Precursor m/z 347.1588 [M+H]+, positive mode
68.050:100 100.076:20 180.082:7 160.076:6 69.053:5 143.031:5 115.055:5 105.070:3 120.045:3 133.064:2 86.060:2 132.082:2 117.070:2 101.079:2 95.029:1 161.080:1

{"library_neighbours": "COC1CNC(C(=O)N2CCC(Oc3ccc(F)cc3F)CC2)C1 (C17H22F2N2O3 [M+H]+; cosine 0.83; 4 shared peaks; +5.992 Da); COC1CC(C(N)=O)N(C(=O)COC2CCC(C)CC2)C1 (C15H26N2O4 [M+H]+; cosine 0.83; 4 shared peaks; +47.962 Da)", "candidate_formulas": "C16H21F3N2O3 (+3.2 ppm), C19H26N2S2 (-6.4 ppm), C11H20ClFN10 (-8.6 ppm); 66 CHNOPSFCl formulas within 10 ppm", "formula": "C16H21F3N2O3", "smiles": "COC1CNC(C(=O)NC(C)COc2ccccc2C(F)(F)F)C1", "name": "(2R,4S)-4-methoxy-N-{1-[2-(trifluoromethyl)phenoxy]propan-2-yl}pyrrolidine-2-carboxamide", "instrument": "Bruker timsTOF Pro 2", "collision_energy": "60 eV", "ccs": "176.9"}
